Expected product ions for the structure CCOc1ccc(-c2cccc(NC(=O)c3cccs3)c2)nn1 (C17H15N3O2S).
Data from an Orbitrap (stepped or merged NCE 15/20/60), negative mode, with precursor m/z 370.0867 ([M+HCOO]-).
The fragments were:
LOW, ≤ 5 %	212.0457 [C11H6N3O2-] 41.9980 [CNO-] 44.9977
MID, 5–30 %	61.9878
HIGH, > 30 %	324.0811 [C17H14N3O2S-] 82.9955 [C4H3S-]
